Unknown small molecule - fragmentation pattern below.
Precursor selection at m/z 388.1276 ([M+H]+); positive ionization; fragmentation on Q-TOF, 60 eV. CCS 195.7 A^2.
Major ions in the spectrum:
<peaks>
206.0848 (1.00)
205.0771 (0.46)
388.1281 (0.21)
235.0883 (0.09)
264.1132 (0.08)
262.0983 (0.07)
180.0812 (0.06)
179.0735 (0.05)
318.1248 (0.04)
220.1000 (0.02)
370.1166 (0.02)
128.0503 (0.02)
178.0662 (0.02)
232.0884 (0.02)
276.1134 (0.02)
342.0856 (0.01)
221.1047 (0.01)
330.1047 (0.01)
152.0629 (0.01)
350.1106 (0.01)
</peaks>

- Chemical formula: C20H16F3N3O2
- Predicted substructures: amide, alcohol, benzene ring, pyridine, pyrrolidine, trifluoromethyl
- Which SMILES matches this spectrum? O=C(c1cc(-c2ccncc2)nc2ccccc12)N1CCC(O)(C(F)(F)F)C1
- Name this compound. 1-[2-(pyridin-4-yl)quinoline-4-carbonyl]-3-(trifluoromethyl)pyrrolidin-3-ol
